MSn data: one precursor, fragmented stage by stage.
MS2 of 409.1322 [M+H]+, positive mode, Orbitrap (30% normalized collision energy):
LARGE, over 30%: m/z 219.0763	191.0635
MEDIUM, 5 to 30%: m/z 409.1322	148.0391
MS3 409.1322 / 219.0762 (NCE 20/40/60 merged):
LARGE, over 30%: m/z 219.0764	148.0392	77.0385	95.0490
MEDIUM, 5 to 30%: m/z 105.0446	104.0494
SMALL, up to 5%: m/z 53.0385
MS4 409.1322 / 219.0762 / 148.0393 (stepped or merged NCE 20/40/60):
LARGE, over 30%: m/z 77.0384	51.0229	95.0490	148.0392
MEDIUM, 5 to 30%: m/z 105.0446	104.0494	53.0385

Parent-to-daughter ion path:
C21H21N4O3S+, minus C10H10N2S gives C11H11N2O3+, minus C3H5NO gives C8H6NO2+
- Neutral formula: C21H20N4O3S
- Enter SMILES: O=C(Cn1c(=O)oc2ccccc21)NCCn1nc(-c2cccs2)cc1C1CC1
